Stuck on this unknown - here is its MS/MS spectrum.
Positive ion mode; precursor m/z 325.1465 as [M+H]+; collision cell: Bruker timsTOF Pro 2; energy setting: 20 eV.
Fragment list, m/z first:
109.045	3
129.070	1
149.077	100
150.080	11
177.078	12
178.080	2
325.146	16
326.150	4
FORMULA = C18H17FN4O
SMILES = CN(C(=O)c1nccn2ccnc12)C(c1ccc(F)cc1)C1CC1
